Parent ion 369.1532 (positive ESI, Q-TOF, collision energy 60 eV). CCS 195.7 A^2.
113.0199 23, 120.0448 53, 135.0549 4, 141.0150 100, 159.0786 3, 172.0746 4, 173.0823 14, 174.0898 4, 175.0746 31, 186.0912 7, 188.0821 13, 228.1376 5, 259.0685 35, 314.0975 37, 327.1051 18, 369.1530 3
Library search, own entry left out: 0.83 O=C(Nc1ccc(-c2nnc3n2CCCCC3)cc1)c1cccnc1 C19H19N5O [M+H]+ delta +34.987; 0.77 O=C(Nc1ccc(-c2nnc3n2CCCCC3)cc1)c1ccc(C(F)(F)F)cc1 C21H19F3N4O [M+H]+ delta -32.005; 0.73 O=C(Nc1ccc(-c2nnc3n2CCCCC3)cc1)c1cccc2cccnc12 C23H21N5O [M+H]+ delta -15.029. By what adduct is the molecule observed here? [M+H]+. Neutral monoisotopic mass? 368.1449. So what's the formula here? C20H18F2N4O. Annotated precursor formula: C20H19F2N4O+. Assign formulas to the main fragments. 327.1051 C17H13F2N4O+, 314.0975 C16H12F2N4O+, 173.0823 C9H9N4+, 141.0150 C7H3F2O+, 120.0448 C7H6NO+, 113.0199 C6H3F2+. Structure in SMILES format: O=C(Nc1ccc(-c2nnc3n2CCCCC3)cc1)c1cc(F)cc(F)c1. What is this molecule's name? 3,5-difluoro-N-(4-{5H,6H,7H,8H,9H-[1,2,4]triazolo[4,3-a]azepin-3-yl}phenyl)benzamide.
